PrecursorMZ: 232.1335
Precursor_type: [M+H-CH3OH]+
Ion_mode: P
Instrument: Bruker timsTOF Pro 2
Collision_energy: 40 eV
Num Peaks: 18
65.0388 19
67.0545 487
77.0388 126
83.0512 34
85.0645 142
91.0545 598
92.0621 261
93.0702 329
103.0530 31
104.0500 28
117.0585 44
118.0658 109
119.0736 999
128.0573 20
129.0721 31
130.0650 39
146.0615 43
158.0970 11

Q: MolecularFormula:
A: C15H21NO3
Q: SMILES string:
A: O(C)Cc1ccc(CNC(=O)C2CCOCC2)cc1
